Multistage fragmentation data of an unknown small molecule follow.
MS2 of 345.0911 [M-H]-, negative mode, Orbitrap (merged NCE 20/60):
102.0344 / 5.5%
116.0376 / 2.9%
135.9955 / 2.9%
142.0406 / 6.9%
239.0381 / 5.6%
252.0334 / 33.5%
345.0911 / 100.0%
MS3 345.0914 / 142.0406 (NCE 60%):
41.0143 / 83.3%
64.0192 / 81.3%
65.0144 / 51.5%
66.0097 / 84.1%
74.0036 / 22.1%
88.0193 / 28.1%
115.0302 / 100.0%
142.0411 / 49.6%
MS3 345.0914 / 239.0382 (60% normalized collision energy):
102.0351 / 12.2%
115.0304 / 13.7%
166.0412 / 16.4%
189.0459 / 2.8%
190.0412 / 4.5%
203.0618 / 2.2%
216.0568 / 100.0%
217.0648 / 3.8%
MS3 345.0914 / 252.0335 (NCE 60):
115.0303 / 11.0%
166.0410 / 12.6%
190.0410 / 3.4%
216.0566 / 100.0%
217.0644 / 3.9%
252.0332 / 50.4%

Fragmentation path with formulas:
C20H14ClN4-, minus C12H10ClN gives C8H4N3-
C20H14ClN4-, minus C6H6N2 gives C14H8ClN2-
C20H14ClN4-, minus C6H7N gives C14H7ClN3-
{"formula": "C20H15ClN4", "smiles": "c1cc(Cl)ccc1-c1nc(NCc2cccnc2)c2ccccc2n1"}
